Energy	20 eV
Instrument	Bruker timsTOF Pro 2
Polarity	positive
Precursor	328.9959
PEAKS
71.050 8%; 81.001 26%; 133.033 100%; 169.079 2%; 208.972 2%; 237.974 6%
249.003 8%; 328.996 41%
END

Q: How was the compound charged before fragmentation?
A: [M+H]+
Q: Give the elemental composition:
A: C12H13BrN2O2S
Q: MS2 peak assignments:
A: 249.003 C11H10BrN2+; 133.033 C5H9O2S+; 81.001 CH5O2S+
Q: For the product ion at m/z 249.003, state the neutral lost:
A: CH4O2S
Q: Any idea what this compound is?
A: 5-bromo-2-{[(1-methanesulfonylcyclopropyl)methyl]amino}benzonitrile
Q: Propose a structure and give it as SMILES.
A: CS(=O)(=O)C1(CNc2ccc(Br)cc2C#N)CC1
